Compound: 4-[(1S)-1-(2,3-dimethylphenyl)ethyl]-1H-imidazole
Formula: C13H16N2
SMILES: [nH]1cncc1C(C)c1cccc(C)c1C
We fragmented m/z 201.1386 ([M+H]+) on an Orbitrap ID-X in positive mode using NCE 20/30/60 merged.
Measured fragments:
41.0386[3] / 68.0494[26] / 95.0603[100] C5H7N2+ / 201.1387[27] C13H17N2+.
